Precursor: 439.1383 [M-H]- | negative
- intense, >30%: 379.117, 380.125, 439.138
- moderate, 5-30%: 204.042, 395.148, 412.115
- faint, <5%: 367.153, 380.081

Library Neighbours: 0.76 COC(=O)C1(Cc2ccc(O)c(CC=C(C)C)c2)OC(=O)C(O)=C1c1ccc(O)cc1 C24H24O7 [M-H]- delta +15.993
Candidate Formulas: C17H26F6O4S (-0.1 ppm), C13H30Cl2N4O8 (+3.4 ppm), C15H27Cl2FN8S (+3.5 ppm), C24H24O8 (-3.5 ppm), C20H35Cl2O2PS (-3.8 ppm); 128 CHNOPSFCl formulas within 5 ppm
Formula: C24H24O8
Precursor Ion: C24H23O8-
Np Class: Shikimates and Phenylpropanoids / Lignans / Neolignans
Smiles: COC(=O)C1(Cc2ccc(O)c(CC3OC3(C)C)c2)OC(=O)C(O)=C1c1ccc(O)cc1
Name: Butyrolactone III
Main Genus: Aspergillus
Instrument: Orbitrap ID-X
Collision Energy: NCE 15%
